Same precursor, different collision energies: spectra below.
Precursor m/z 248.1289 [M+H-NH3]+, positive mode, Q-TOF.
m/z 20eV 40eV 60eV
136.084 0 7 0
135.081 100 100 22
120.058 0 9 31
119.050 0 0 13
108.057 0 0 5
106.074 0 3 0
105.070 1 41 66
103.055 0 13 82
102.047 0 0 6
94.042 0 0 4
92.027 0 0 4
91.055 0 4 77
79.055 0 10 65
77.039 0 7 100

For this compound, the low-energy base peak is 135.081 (C9H11O+) and the high-energy base peak is 77.039 (C6H5+).
formula: C14H20N2O3
smiles: N(CC)(CC(N)=O)C(=O)C(C)c1ccc(OC)cc1
